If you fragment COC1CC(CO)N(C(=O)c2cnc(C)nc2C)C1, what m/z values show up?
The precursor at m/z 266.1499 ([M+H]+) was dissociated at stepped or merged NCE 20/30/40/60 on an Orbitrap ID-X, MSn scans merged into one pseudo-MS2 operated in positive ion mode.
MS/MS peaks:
55.0542 43
56.0494 17
94.0285 50
100.0757 34
132.1017 87
135.0550 51
137.0707 18
266.1499 100
